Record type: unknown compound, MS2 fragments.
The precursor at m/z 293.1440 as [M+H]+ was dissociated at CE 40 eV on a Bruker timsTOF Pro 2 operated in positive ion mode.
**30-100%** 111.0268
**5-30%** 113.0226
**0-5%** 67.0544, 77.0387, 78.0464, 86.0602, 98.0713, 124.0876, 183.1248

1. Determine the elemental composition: C14H20N4OS
2. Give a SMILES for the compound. CCn1cnnc1C1CN(Cc2sccc2C)CCO1
